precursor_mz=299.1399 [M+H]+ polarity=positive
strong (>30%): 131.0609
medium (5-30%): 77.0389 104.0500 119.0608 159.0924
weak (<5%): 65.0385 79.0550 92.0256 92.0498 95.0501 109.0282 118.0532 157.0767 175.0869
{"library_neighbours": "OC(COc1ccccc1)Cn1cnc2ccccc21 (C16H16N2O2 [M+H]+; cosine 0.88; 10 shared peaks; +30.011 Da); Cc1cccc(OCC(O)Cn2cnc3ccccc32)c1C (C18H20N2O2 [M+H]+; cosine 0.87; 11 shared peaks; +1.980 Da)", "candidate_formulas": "C14H25ClF2S (-2.5 ppm), C17H18N2O3 (+3.0 ppm), C11H19N6O2P (+6.4 ppm); 32 CHNOPSFCl formulas within 10 ppm", "formula": "C17H18N2O3", "fragments": "159.0924 C10H11N2+; 131.0609 C8H7N2+; 119.0608 C7H7N2+; 77.0389 C6H5+", "groups": "alcohol; methoxy; benzene ring; imidazole", "smiles": "C(Oc1ccc(OC)cc1)C(O)Cn1cnc2ccccc21", "instrument": "Bruker timsTOF Pro 2", "collision_energy": "60 eV", "ccs": "172.3"}
